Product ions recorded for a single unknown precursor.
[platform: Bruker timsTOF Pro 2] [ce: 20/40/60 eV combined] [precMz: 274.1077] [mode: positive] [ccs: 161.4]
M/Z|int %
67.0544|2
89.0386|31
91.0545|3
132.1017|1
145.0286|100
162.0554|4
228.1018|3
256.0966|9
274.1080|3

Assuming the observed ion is [M+H]+, M is 274.1077 - 1.0073 = 273.1004 Da.
10 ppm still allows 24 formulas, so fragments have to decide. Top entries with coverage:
C15H15NO4 +1.2 ppm, 100%
C8H15N7O2S -1.4 ppm, 100%
C8H12FN7O3 +6.8 ppm, 99%
Candidate C15H15NO4 preferred (+1.2 ppm, RDBE 9); candidates such as C8H15N7O2S achieve the same coverage only with more heteroatom kinds.
Given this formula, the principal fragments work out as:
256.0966 C15H14NO3+, loss of water (H2O)
228.1018 C14H14NO2+, loss of formic acid (or H2O + CO) (CH2O2)
162.0554 C9H8NO2+, loss of C6H8O2
145.0286 C9H5O2+, loss of C6H11NO2
89.0386 C7H5+, loss of C8H11NO4
Cleaved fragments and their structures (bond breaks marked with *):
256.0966 *C(=O)C1CCC(NC(=O)c2cc3ccccc3o2)C1
228.1018 *C1CCC(NC(=O)c2cc3ccccc3o2)C1
162.0554 *NC(=O)c1cc2ccccc2o1
145.0286 *C(=O)c1cc2ccccc2o1
This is 3-(1-benzofuran-2-amido)cyclopentane-1-carboxylic acid (C15H15NO4): O=C(NC1CCC(C(=O)O)C1)c1cc2ccccc2o1
